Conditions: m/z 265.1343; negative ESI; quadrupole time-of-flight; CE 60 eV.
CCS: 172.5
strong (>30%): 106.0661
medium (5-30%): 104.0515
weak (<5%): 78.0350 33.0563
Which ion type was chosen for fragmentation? [M-H]-. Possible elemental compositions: C7H16F2N8O (+0.2 ppm), C17H18N2O (-1.3 ppm), C14H19FN2O2 (-5.6 ppm), C11H20F2N2O3 (-9.9 ppm); 14 CHNOPSFCl formulas within 10 ppm. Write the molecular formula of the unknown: C17H18N2O. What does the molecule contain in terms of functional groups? urea, benzene ring. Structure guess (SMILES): Cc1ccc(NC(=O)NC2CCc3ccccc32)cc1.
